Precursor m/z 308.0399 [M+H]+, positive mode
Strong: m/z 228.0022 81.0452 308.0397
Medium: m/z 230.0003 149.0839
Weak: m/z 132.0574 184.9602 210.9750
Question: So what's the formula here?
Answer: C13H14BrN3O
Question: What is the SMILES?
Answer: C1c2cc(Br)ccc2OCCN1Cc1c[nH]cn1
Question: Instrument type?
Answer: Bruker timsTOF Pro 2
Question: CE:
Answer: stepped 20/40/60 eV
Question: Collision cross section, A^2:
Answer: 161.1
